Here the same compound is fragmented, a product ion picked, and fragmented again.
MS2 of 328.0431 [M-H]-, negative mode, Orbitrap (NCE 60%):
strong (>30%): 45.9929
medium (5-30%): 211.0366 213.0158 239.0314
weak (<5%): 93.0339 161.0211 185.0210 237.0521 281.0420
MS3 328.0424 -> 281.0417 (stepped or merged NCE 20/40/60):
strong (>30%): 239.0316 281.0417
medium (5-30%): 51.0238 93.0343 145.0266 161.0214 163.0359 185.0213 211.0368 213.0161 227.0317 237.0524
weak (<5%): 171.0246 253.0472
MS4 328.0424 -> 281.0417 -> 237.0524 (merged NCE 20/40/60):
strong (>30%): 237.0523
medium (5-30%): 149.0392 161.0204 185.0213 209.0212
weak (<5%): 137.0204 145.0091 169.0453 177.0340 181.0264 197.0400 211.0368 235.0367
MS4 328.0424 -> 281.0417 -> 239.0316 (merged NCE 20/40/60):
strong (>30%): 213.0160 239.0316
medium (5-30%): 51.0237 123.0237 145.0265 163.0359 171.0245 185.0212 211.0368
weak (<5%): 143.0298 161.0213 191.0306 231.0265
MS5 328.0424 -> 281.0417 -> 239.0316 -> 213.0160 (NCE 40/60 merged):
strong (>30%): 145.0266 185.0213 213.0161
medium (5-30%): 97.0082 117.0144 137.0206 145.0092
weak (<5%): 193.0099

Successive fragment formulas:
C14H9F3NO5- -(HNO2)-> C14H8F3O3- -(CO2)-> C13H8F3O-
C14H9F3NO5- -(HNO2)-> C14H8F3O3- -(C2H2O)-> C12H6F3O2- -(C2H2)-> C10H4F3O2-
1. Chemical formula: C14H10F3NO5
2. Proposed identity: Nitisinone
3. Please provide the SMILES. O=C1CCCC(=O)C1C(=O)c1ccc(C(F)(F)F)cc1[N+](=O)[O-]
